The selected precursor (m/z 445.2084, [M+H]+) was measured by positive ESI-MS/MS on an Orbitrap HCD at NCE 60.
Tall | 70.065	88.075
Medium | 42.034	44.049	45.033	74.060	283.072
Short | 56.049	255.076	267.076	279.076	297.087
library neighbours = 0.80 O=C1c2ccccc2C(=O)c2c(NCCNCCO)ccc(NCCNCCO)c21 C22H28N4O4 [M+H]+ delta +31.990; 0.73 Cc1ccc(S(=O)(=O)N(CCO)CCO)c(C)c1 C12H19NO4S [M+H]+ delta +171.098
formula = C22H28N4O6
precursor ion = C22H29N4O6+
fragments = 88.075 C4H10NO+, 70.065 C4H8N+, 44.049 C2H6N+
class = Benzenoids > Anthracenes > Anthraquinones
groups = ketone, phenol, alcohol, secondary amine, aniline nitrogen, benzene ring
smiles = O=C1c2c(O)ccc(O)c2C(=O)c2c(NCCNCCO)ccc(NCCNCCO)c21
name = mitoxantrone
